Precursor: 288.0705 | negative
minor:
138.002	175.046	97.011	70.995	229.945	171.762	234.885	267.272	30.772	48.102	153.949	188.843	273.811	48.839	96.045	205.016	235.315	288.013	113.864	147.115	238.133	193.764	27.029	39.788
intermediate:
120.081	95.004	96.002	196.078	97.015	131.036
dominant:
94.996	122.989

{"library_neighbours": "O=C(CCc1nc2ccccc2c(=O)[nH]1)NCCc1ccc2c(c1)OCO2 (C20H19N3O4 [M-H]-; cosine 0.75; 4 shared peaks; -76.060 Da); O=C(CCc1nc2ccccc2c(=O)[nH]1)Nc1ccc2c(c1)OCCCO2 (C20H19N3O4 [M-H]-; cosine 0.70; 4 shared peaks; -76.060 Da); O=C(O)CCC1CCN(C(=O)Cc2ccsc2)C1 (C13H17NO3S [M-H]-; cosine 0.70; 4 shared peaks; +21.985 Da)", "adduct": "[M-H]-", "formula": "C15H15NO3S", "groups": "carboxylic acid, amide, benzene ring, thiophene", "smiles": "c1(NC(=O)Cc2ccsc2)cc(C(=O)O)c(C)cc1C", "instrument": "Bruker timsTOF Pro 2", "collision_energy": "60 eV"}
